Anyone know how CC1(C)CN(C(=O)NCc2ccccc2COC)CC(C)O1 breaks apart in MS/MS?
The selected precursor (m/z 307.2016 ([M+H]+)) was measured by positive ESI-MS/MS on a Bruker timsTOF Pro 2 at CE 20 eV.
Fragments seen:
ions <- data.frame(mz_values = c(73.065, 84.045, 105.070, 112.113, 120.081, 130.123, 146.060, 156.102, 275.176, 307.202),
  intensity_values = c(6, 2, 6, 6, 2, 14, 4, 63, 100, 9),
  label = c("C4H9O+", "C4H6NO+", "C8H9+", "C7H14N+", "C8H10N+", "C7H16NO+", "C9H8NO+", "C8H14NO2+", "C16H23N2O2+", "C17H27N2O3+"))
Ion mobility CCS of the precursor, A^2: 175.2
